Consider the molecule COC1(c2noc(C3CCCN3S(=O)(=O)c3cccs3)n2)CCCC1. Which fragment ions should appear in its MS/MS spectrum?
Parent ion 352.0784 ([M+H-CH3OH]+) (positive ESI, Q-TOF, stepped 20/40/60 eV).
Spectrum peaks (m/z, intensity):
**high** 216.0158 [C8H10NO2S2+]	98.9909
**mid** 146.9573 [C4H3O2S2+]	70.0662 [C4H8N+]
**low** 176.0820 [C9H10N3O+]	161.0985
